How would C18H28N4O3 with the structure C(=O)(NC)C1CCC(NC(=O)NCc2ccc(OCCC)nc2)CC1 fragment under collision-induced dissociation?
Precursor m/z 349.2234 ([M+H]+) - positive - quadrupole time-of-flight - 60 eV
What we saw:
80.051 21.9,
83.087 19.3,
108.045 100.0,
125.072 23.3,
126.093 30.2,
133.040 13.4,
140.108 15.1,
151.051 26.2
